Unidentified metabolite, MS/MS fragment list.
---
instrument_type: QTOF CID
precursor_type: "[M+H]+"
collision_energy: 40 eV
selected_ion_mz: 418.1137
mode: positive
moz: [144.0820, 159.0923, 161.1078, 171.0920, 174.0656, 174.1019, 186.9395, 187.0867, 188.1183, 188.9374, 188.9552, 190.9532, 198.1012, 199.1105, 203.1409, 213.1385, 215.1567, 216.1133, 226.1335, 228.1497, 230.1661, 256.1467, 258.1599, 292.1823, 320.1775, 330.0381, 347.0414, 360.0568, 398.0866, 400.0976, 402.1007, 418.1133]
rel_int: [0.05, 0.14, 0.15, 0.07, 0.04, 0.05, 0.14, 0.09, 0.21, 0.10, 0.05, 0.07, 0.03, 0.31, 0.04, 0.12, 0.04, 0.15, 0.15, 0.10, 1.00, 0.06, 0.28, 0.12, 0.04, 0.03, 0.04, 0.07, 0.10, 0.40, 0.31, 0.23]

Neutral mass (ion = [M+H]+): 418.1137 - 1.0073 = 417.1064 Da.
Elemental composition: C20H24BrN3O2, +3.0 ppm, RDBE 10.
Fragment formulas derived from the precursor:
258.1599 C15H20N3O+, loss of C5H5BrO
230.1661 C14H20N3+, loss of C6H5BrO2
226.1335 C14H16N3+, loss of C6H9BrO2
216.1133 C12H14N3O+, loss of C8H11BrO
188.1183 C11H14N3+, loss of C9H11BrO2
186.9395 C6H4BrO2+, loss of C14H21N3
161.1078 C10H13N2+, loss of C10H12BrNO2
Verdict: N-[2,6-bis(pyrrolidin-1-yl)phenyl]-5-bromo-3-methylfuran-2-carboxamide, formula C20H24BrN3O2, SMILES c1(N2CCCC2)cccc(N2CCCC2)c1NC(=O)c1oc(Br)cc1C.
